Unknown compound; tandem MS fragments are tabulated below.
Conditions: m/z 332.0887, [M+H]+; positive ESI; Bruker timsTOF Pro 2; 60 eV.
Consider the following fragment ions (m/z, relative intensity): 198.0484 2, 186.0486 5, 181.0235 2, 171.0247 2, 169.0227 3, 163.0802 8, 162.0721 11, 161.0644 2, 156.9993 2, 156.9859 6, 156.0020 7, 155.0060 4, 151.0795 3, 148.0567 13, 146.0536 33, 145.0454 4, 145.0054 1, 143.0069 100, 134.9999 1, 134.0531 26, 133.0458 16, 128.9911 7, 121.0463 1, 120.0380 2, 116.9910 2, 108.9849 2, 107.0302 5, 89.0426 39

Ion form [M+H]+; neutral M computed as 332.0887 - 1.0073 = 331.0814.
72 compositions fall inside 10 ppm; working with C15H19ClFNO2S (+1.6 ppm; RDBE 6).
Diagnostic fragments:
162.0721 C10H9FN+, loss of C5H11ClO2S
148.0567 C9H7FN+, loss of C6H13ClO2S
146.0536 C10H7F+, loss of C5H13ClNO2S
143.0069 C7H5ClF+, loss of C8H15NO2S
134.0531 C9H7F+, loss of C6H13ClNO2S
133.0458 C9H6F+, loss of C6H14ClNO2S
89.0426 C4H9S+, loss of C11H11ClFNO2
Candidate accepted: C1COC(c2ccc(Cl)c(F)c2)C1NC(=O)C(CC)SC, C15H19ClFNO2S.
